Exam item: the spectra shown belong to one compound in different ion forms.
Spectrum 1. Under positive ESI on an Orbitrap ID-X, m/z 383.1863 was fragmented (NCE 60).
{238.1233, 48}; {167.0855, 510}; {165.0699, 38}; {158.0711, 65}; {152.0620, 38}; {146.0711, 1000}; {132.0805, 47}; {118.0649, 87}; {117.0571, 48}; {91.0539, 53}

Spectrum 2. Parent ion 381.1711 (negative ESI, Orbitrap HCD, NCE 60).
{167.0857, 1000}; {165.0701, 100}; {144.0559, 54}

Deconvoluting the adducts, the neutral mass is 382.1790 from 383.1863 as [M+H]+, 382.1784 from 381.1711 as [M-H]-.
formula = C24H22N4O
fragments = from the [M+H]+ precursor, 167.0855 C13H11+, 158.0711 C9H8N3+, 146.0711 C8H8N3+, 118.0649 C8H8N+, 91.0539 C7H7+
smiles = c1(C(C(=O)NCCn2cc(-c3cccnc3)cn2)c2ccccc2)ccccc1
